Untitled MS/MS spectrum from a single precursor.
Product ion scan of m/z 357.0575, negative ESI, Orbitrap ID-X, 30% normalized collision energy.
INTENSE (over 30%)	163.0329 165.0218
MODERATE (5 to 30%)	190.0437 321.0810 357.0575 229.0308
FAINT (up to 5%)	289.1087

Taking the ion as [M-H]-, the neutral mass is 357.0575 + 1.0073 = 358.0648 Da.
Taking C17H15ClN4OS from the 72 candidates at 5 ppm (-2.0 ppm error, RDBE 12).
Candidate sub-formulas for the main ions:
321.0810 C17H13N4OS-, loss of hydrogen chloride (ClH)
190.0437 C9H8N3S-, loss of C8H6ClNO
Result: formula C17H15ClN4OS, SMILES Cc1ccnc(Nc2ncc(C(=O)Nc3c(C)cccc3Cl)s2)c1
